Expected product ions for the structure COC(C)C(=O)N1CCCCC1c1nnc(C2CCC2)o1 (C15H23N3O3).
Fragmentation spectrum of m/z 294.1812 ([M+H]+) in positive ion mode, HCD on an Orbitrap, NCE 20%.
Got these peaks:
       m/z  intensité attribution
================================
   84.0806        100    C5H10N+
  125.0708         42   C6H9N2O+
  170.1176         27  C9H16NO2+
  234.1602         26 C13H20N3O+
  110.0963         16    C7H12N+
  208.1445          9 C11H18N3O+
   59.0491          8     C3H7O+
  109.0759          7    C6H9N2+
  294.1813          4 C15H24N3O3+
  155.1177          4
  142.1225          3   C8H16NO+
  135.0916          3   C8H11N2+
